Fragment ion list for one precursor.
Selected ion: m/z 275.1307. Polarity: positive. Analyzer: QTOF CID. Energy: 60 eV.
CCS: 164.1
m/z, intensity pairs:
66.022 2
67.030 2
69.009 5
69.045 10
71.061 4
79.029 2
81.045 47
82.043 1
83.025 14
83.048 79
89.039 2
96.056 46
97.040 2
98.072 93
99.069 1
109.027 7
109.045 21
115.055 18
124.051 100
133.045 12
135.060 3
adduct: [M+H]+
precursor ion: C14H16FN4O+
formula: C14H15FN4O
rdbe: 9
smiles: Cn1nccc1NC(=O)NC1CC1c1ccc(F)cc1
